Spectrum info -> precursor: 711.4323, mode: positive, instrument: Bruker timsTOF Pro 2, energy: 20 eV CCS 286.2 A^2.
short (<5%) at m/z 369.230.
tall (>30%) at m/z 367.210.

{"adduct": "[2M+Na]+", "formula": "C19H28N4O2"}
